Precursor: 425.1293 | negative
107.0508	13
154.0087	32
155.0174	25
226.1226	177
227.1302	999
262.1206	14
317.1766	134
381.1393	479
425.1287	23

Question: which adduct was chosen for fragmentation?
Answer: [M-H]-
Question: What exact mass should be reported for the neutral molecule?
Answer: 426.1362
Question: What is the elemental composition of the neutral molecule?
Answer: C21H22N4O4S
Question: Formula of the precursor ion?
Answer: C21H21N4O4S-
Question: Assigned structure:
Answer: Cc1ccc(C(=O)O)cc1S(=O)(=O)Nc1cccc(-c2nnc3n2CCCCC3)c1
Question: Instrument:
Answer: Bruker timsTOF Pro 2
Question: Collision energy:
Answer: 40 eV
Question: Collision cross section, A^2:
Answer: 196.8
